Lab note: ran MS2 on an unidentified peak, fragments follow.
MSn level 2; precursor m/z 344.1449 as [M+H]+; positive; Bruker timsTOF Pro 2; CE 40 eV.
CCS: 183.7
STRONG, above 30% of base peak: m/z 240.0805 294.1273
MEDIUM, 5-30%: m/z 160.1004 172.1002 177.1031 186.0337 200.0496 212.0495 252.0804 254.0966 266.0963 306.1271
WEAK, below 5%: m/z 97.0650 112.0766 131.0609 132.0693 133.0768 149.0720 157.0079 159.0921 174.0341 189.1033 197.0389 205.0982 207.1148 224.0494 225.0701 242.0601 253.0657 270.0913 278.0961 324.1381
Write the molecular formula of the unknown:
C15H22FN3O3S
Contained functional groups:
alcohol, sulfonamide, pyridine, piperidine
Please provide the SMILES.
O=S(=O)(NCC1CC1)c1ccc(N2CCCC(F)(CO)C2)nc1
